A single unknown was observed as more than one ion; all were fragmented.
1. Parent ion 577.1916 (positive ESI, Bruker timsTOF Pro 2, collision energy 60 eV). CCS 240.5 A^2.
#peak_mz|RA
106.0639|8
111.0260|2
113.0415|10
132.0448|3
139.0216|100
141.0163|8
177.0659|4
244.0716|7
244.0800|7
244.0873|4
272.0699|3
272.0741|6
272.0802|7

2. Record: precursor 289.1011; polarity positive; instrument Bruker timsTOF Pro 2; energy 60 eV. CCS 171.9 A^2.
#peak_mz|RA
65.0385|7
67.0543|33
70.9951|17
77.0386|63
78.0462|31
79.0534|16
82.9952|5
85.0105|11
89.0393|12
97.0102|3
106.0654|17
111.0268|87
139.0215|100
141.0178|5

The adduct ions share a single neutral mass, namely 288.0922 from 577.1916 as [2M+H]+, 288.0938 from 289.1011 as [M+H]+.
Q: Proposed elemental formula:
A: C15H16N2O2S
Q: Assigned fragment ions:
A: from the [2M+H]+ precursor, 272.0741 C15H14NO2S+, 244.0800 C14H14NOS+, 139.0216 C7H7OS+, 113.0415 C6H9S+, 106.0639 C7H8N+
Q: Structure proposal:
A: Cc1cc(C(=O)Nc2ccc(CC(N)=O)cc2)c(C)s1
Q: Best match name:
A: N-[4-(carbamoylmethyl)phenyl]-2,5-dimethylthiophene-3-carboxamide
